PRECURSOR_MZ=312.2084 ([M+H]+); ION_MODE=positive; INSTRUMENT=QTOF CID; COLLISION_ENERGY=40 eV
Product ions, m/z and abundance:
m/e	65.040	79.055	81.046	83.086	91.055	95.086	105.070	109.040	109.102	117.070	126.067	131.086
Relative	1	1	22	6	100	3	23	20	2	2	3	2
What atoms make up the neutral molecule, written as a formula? C19H25N3O
Substructures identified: amide; benzene ring; pyrazole
Translate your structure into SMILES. C1(CC(NC(=O)Cc2ccn[nH]2)c2ccccc2)CCCCC1
